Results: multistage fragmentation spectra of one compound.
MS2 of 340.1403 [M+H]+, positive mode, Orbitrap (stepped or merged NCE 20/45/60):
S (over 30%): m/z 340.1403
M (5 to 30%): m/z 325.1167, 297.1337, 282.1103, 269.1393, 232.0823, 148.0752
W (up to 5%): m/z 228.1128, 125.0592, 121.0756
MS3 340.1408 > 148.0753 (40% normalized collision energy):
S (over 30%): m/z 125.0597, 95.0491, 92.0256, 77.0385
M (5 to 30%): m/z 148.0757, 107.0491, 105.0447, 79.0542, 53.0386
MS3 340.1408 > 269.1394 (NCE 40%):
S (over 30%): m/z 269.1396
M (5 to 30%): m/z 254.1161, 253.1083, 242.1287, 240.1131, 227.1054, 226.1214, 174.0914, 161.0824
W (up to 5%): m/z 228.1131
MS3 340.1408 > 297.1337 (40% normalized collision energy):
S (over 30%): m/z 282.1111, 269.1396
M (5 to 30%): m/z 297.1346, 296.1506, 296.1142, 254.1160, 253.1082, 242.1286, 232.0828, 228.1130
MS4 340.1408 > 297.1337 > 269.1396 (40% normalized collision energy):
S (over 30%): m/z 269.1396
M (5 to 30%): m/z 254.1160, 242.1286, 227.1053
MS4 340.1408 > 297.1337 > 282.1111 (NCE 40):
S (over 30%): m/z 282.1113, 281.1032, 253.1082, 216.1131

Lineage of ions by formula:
C17H18N5O3+ -(CHNO)-> C16H17N4O2+ -(CO)-> C15H17N4O+
C17H18N5O3+ -(CHNO)-> C16H17N4O2+ -(CH3)-> C15H14N4O2+
1. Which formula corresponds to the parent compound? C17H17N5O3
2. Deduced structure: COc1cccc(-n2c(C)c(C)n3c4c(=O)[nH]c(=O)n(C)c4nc23)c1
